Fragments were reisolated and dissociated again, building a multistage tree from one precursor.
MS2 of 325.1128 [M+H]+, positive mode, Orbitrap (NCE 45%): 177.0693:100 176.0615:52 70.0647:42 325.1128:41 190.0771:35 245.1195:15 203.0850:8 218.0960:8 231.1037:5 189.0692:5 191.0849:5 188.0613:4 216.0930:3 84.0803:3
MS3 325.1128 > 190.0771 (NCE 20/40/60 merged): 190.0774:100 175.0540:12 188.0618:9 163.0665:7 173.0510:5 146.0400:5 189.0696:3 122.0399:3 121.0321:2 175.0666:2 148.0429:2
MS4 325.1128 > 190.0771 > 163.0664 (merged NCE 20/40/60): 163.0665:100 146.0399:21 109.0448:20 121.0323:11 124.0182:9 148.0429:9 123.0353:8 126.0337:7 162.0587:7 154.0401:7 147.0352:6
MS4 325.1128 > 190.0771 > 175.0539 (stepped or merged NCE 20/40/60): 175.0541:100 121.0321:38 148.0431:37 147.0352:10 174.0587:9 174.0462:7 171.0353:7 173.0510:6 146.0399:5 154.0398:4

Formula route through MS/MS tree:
C14H18FN4O2S+ -(C4H9NO2S)-> C10H9FN3+ -(CHN)-> C9H8FN2+
C14H18FN4O2S+ -(C4H9NO2S)-> C10H9FN3+ -(CH3)-> C9H6FN3+
formula: C14H17FN4O2S
smiles: c1(F)ccc2ncnc(N3CCC(N(C)S(C)(=O)=O)C3)c2c1
